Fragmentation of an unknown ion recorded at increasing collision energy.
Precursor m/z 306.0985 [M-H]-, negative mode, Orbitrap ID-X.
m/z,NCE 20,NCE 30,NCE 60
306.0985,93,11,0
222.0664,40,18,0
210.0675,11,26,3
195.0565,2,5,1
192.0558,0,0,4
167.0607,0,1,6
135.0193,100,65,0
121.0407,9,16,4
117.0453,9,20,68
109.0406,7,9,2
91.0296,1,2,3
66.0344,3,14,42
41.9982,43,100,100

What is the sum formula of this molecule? C16H13N5O2
Top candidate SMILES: Cc1nc(Cn2cccc2C(=O)Nc2cccc(C#N)c2)no1
